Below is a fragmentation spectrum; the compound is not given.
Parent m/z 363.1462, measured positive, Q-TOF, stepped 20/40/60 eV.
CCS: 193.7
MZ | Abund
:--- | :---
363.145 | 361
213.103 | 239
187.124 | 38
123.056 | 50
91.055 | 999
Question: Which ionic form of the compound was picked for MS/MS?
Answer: [M+H]+
Question: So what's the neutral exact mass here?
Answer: 362.1379
Question: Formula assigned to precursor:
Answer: C20H19N4O3+
Question: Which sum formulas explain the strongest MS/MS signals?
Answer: 213.103 C13H13N2O+; 187.124 C12H15N2+; 123.056 C6H7N2O+; 91.055 C7H7+
Question: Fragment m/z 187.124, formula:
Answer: C12H15N2+
Question: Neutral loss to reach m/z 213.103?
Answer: C7H6N2O2
Question: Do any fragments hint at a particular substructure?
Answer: 91.055 = benzyl/tropylium
Question: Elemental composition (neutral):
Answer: C20H18N4O3
Question: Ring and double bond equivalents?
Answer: 14
Question: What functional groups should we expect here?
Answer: amide, benzene ring, pyrazole
Question: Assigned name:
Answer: 1-benzyl-5-ethyl-N-(2-oxo-2,3-dihydro-1,3-benzoxazol-5-yl)-1H-pyrazole-4-carboxamide
Question: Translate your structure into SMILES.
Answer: CCc1c(C(=O)Nc2ccc3oc(=O)[nH]c3c2)cnn1Cc1ccccc1
